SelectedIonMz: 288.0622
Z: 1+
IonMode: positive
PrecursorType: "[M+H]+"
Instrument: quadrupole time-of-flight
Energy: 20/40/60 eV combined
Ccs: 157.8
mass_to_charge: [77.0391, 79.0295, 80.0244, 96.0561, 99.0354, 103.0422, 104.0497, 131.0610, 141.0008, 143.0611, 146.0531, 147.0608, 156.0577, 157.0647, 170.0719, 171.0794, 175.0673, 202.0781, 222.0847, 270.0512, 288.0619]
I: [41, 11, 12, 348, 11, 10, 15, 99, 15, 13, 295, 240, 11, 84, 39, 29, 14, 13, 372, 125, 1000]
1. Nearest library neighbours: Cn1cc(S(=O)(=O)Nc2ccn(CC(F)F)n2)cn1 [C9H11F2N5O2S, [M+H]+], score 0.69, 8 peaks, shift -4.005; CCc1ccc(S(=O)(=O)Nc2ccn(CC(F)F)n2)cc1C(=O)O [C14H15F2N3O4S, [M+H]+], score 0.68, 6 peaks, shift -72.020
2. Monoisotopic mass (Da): 287.0540
3. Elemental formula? C11H11F2N3O2S
4. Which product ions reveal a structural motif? 77.0391 = phenyl
5. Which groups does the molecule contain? sulfonamide, benzene ring, pyrazole
6. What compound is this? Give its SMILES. O=S(=O)(Nc1ccn(CC(F)F)n1)c1ccccc1
